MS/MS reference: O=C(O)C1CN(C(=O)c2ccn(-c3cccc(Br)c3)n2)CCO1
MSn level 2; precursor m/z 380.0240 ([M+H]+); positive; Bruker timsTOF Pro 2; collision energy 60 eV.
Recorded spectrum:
intense (>30%): 142.053 [C9H6N2+] 248.967 [C10H6BrN2O+] 115.043
moderate (5-30%): 143.036 [C6H7O4+] 89.039 114.045 86.061 [C4H8NO+]
CCS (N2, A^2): 245.2
